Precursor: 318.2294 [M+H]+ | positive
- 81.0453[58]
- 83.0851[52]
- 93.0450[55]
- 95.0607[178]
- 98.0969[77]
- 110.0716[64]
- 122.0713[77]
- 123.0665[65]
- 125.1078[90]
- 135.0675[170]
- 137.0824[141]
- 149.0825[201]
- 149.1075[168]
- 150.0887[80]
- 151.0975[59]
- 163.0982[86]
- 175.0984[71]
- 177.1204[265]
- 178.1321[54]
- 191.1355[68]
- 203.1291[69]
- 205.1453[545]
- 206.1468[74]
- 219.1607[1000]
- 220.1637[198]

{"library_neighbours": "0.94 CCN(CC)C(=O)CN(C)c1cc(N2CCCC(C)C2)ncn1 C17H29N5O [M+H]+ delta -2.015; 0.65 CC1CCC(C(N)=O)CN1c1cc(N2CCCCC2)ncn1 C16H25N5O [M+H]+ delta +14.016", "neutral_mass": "317.2216", "candidate_formulas": "C17H27N5O (+1.8 ppm), C17H35NS2 (+3.3 ppm), C14H31N5OS (-8.9 ppm); 8 CHNOPSFCl formulas within 10 ppm", "formula": "C17H27N5O", "fragments": "219.1607 C12H19N4+; 205.1453 C11H17N4+; 163.0982 C8H11N4+; 149.0825 C7H9N4+; 137.0824 C6H9N4+; 135.0675 C6H7N4+; 125.1078 C7H13N2+; 95.0607 C5H7N2+", "smiles": "CC1CCCN(c2cc(N(C)CC(=O)N3CCCC3)ncn2)C1", "instrument": "Bruker timsTOF Pro 2", "collision_energy": "60 eV", "ccs": "184.5"}
